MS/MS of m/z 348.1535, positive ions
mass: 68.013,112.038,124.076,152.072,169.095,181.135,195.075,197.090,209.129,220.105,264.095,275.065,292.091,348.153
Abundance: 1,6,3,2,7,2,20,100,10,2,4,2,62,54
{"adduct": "[M+H]+", "formula": "C15H20F3N3O3", "groups": "amide, lactam, trifluoromethyl", "smiles": "CCC(C)c1cc(C(=O)N(C)C2CCN(CC(F)(F)F)C2=O)on1", "name": "3-(butan-2-yl)-N-methyl-N-[2-oxo-1-(2,2,2-trifluoroethyl)pyrrolidin-3-yl]-1,2-oxazole-5-carboxamide", "instrument": "Bruker timsTOF Pro 2", "collision_energy": "20 eV", "ccs": "181.1"}
